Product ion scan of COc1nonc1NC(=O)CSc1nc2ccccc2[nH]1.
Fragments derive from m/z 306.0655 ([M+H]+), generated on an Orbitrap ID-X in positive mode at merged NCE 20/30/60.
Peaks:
119.0599 30
149.0163 8
150.0242 4
163.0320 59
191.0270 100
306.0652 30
